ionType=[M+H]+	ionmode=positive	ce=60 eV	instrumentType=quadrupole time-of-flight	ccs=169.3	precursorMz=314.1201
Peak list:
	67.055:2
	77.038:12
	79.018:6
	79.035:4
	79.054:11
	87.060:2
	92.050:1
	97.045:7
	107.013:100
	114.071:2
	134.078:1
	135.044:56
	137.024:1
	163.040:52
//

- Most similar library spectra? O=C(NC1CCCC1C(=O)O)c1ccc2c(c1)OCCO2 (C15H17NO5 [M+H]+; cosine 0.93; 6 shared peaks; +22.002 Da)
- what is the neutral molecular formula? C15H17F2NO4
- Fragment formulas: 135.044 C8H7O2+, 107.013 C6H3O2+, 77.038 C6H5+
- Any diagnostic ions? 77.038 = phenyl
- Please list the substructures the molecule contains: amide, alcohol, benzene ring, piperidine
- Can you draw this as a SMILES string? O=C(c1ccc2c(c1)OCCO2)N1CCC(O)(C(F)F)CC1
